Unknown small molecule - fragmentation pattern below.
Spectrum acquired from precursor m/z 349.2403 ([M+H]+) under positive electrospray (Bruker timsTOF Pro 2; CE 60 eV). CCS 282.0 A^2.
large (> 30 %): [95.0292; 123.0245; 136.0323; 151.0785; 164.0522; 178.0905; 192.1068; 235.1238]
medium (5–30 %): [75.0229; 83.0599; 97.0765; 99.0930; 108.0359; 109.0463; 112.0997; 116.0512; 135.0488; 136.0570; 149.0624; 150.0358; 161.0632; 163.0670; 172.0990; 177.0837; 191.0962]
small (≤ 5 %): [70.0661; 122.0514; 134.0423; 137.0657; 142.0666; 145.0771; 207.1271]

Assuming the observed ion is [M+H]+, M is 349.2403 - 1.0073 = 348.2330 Da.
19 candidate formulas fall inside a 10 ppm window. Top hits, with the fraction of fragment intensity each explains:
C19H29FN4O +1.4 ppm, 82%
C22H28N4 +4.7 ppm, 51%
C12H26F2N10 +5.8 ppm, 55%
C14H32N6O2S +6.5 ppm, 62%
In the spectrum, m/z 109.0463 is attributed to C7H6F+ from C19H29FN4O, which C14H32N6O2S cannot reproduce.
Of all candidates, C19H29FN4O explains the product ions best (+1.4 ppm, RDBE 7).
Annotated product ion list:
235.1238 C13H16FN2O+, loss of C6H14N2
192.1068 C11H13FN2+, loss of C8H17N2O
151.0785 C9H10FN+, loss of C10H20N3O
123.0245 C7H4FO+, loss of C12H26N4
95.0292 C6H4F+, loss of C13H26N4O
Give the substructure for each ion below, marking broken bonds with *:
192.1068 *CN1CCN(c2ccc(*)cc2F)CC1
123.0245 *C(=O)c1ccc(*)c(F)c1
95.0292 *c1ccc(*)c(F)c1
Assigned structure CCN1CCN(c2ccc(C(=O)N(C)C3CCNCC3)cc2F)CC1; molecular formula C19H29FN4O.
